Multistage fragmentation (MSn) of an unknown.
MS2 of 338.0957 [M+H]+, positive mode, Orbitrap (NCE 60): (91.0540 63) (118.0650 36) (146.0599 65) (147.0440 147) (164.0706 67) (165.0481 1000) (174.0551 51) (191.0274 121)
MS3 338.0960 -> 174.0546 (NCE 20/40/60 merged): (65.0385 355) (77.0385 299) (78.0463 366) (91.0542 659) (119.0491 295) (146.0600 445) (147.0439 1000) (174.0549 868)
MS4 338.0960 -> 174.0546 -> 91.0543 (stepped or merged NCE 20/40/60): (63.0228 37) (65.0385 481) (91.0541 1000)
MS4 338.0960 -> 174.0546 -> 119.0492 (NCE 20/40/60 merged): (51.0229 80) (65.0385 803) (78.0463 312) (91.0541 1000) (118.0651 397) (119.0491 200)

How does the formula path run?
C18H16N3O2S+ -(C8H8N2S)-> C10H8NO2+ -(C2HNO)-> C8H7O+
Formula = C18H15N3O2S
Smiles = Cc1ccc2nc(NC(=O)Cc3noc4ccc(C)cc34)sc2c1
